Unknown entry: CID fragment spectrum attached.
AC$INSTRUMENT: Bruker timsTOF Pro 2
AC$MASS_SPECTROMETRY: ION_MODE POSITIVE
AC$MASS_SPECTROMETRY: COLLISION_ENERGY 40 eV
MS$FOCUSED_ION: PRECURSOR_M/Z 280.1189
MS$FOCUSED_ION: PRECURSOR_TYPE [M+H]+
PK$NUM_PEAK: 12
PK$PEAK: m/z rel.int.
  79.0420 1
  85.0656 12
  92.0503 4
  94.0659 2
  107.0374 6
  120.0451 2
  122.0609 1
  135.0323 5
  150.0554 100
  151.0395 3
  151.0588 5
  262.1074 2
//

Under [M+H]+, neutral M equals 280.1189 - 1.0073 = 279.1116 Da.
Candidates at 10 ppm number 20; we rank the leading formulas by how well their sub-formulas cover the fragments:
C14H17NO5 +3.4 ppm, 96%
C12H14FN5O2 -5.5 ppm, 95%
C13H18N3O2P -7.3 ppm, 95%
C14H18ClN3O -7.9 ppm, 93%
With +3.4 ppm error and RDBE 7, C14H17NO5 fits the fragments better than the alternatives.
Interpreting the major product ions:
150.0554 C8H8NO2+, loss of C6H10O3
135.0323 C7H5NO2+, loss of C7H13O3
107.0374 C6H5NO+, loss of C8H13O4
92.0503 C6H6N+, loss of C8H12O5
85.0656 C5H9O+, loss of C9H9NO4
Substructures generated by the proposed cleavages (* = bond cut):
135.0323 *Nc1ccc(C(=O)O)c(*)c1
85.0656 *C1CCC(C)O1
Final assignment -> 2-methoxy-4-(5-methyloxolane-2-amido)benzoic acid, C14H17NO5, C1(C)CCC(C(=O)Nc2ccc(C(=O)O)c(OC)c2)O1
